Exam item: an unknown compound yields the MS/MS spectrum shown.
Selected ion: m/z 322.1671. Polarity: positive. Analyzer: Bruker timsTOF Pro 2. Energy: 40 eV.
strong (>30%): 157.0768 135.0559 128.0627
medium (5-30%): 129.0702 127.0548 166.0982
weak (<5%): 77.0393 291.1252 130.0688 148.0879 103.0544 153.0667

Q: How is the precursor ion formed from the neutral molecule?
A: [M+H]+
Q: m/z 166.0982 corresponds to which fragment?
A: C8H12N3O+
Q: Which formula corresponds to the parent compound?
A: C18H19N5O
Q: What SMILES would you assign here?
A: CN(Cc1cc(-c2ccccc2)[nH]n1)C(=O)c1cc(C2CC2)[nH]n1
